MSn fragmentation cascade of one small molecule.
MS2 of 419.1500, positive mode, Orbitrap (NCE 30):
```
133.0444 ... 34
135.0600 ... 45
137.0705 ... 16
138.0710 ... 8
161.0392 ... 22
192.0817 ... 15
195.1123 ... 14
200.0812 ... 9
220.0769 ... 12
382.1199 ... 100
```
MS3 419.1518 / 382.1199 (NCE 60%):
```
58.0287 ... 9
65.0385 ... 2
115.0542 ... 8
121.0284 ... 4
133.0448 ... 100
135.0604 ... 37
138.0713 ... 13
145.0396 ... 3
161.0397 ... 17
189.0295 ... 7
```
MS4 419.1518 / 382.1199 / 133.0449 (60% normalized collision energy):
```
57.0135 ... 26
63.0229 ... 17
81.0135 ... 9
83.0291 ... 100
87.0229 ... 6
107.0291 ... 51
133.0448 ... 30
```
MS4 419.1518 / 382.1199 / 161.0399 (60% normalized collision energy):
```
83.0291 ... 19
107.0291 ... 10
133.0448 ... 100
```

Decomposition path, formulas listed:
C23H20FN4O3+, minus FH4N gives C23H16N3O3+
ADDUCT	[M+H]+
FORMULA	C23H19FN4O3
SMILES	C#CCNC(=O)c1cccc(-c2noc(C3CC(=O)N(C)C3c3ccc(F)cc3)n2)c1
